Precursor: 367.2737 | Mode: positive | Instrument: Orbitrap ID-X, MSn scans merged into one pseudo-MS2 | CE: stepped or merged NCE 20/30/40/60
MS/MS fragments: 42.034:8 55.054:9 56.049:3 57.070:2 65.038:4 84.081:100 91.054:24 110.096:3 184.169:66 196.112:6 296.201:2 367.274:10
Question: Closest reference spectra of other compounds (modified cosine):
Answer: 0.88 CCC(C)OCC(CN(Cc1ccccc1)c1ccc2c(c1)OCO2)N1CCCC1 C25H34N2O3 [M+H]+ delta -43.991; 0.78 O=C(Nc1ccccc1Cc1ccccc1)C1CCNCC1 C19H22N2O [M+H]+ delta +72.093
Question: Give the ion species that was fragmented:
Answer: [M+H]+
Question: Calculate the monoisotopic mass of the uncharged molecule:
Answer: 366.2671
Question: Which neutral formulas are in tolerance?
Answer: C14H32F2N8O (-0.8 ppm), C24H34N2O (-1.9 ppm), C16H36ClFN6 (-2.7 ppm), C18H39ClN2O3 (+4.1 ppm), C17H39N2O4P (+4.6 ppm); 8 CHNOPSFCl formulas within 5 ppm
Question: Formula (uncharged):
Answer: C24H34N2O
Question: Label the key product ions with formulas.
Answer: 184.169 C11H22NO+; 91.054 C7H7+; 84.081 C5H10N+; 55.054 C4H7+; 42.034 C2H4N+
Question: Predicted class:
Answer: Benzenoids > Benzene and substituted derivatives > Phenylmethylamines
Question: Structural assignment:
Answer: CC(C)COCC(CN(Cc1ccccc1)c1ccccc1)N1CCCC1
Question: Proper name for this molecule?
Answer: bepridil
